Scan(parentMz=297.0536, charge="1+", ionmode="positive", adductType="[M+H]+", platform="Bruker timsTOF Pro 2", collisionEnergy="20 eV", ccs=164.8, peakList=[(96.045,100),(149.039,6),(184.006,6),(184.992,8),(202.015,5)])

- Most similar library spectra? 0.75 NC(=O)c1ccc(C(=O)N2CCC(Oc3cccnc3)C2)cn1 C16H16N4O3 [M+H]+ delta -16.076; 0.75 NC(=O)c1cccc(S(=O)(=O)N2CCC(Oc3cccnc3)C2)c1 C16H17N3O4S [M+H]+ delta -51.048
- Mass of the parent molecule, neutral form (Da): 296.0467
- Neutral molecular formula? C12H12N2O5S
- Proposed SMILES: CC(NS(=O)(=O)c1ccc(C(=O)O)cc1)c1ccon1
